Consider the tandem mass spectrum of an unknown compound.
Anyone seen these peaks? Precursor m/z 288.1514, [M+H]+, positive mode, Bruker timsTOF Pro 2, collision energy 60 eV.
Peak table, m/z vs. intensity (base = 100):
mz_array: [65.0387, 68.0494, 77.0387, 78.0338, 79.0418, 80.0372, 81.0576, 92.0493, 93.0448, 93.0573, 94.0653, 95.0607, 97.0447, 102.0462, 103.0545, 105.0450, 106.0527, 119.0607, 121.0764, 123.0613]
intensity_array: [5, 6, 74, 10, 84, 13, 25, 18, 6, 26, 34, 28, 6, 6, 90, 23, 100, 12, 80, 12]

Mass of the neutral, [M+H]+ basis: 288.1514 - 1.0073 = 287.1441 Da
Mass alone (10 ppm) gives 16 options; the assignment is C16H18FN3O, error +2.6 ppm, RDBE 9.
The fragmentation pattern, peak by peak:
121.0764 C7H9N2+, loss of C9H10FNO
106.0527 C6H6N2+, loss of C10H13FNO
103.0545 C8H7+, loss of C8H12FN3O
79.0418 C5H5N+, loss of C11H14FN2O
77.0387 C6H5+, loss of C10H14FN3O; phenyl
This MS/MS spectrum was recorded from c1cc(CCNC(=O)c2cc(N(C)C)ccn2)ccc1F, which has the formula C16H18FN3O.
